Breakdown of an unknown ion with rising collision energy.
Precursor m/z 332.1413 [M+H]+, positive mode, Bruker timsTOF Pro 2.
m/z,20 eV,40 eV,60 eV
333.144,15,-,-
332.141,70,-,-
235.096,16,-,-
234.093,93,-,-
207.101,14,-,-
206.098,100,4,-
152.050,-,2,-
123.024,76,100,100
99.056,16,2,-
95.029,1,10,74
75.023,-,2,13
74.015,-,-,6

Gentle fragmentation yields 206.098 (C12H13FNO+) as the main ion, while stronger fragmentation makes 123.024 (C7H4FO+) the main ion.
Top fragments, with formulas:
234.093 C13H13FNO2+; 206.098 C12H13FNO+; 123.024 C7H4FO+; 99.056 C4H7N2O+; 95.029 C6H4F+; 75.023 C6H3+
Which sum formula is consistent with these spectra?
C17H18FN3O3
SMILES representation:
Cc1cc(NC(=O)C2CCN(C(=O)c3ccccc3F)CC2)no1
Name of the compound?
1-(2-fluorobenzoyl)-N-(5-methyl-1,2-oxazol-3-yl)piperidine-4-carboxamide
